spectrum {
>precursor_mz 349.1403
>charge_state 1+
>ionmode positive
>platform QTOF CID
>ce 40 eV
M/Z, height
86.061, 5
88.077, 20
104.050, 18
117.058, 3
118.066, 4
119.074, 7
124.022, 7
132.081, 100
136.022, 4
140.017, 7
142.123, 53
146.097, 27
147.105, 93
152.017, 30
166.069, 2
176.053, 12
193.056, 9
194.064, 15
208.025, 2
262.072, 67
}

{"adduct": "[M+H]+", "formula": "C15H22F2N2O3S", "neutral_losses": "C4H9NO (morpholine) to 262.072", "smiles": "c1ccc(S(=O)(=O)C(F)F)c(NCC(C)(C)N2CCOCC2)c1"}
